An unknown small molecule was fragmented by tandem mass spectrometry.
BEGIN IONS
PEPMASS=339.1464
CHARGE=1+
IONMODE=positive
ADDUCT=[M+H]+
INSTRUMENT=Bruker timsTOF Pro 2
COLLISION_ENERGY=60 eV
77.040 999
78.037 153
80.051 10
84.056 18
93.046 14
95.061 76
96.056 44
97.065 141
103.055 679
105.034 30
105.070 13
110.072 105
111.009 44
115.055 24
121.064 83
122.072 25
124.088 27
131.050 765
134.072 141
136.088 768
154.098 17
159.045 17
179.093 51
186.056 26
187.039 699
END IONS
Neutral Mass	338.1379
Precursor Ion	C18H19N4O3+
Diagnostic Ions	77.040 = phenyl
Formula	C18H18N4O3
Rdbe	12
Groups	amide, benzene ring, furan
Smiles	Cc1nc2n(n1)CC(NC(=O)c1ccc(Oc3ccccc3)o1)CC2
